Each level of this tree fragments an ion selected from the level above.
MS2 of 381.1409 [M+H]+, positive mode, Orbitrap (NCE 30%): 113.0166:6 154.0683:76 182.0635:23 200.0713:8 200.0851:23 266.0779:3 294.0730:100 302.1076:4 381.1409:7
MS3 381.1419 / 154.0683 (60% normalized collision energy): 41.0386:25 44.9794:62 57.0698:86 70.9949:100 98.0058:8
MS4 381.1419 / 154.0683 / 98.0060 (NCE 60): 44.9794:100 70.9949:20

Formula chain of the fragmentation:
C17H25N4O2S2+, minus C9H13N3O2S gives C8H12NS+, minus C4H8 gives C4H4NS+
1. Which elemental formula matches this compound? C17H24N4O2S2
2. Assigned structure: CC(C)(C)c1nc(CC(=O)Nc2nc(CN3CCOCC3)cs2)cs1
